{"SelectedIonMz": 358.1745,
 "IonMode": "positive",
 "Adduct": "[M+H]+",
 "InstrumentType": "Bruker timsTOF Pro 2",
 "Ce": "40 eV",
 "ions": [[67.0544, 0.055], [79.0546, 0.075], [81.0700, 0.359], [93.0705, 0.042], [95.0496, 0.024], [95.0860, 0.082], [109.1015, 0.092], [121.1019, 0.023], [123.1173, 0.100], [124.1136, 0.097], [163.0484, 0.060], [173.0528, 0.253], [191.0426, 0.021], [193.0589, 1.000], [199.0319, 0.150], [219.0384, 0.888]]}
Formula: C17H22F3N3O2
Groups: urea; pyridine; trifluoromethyl
Smiles: CC(C)C1N(C(=O)Nc2cccn(CC(F)(F)F)c2=O)CC12CCC2
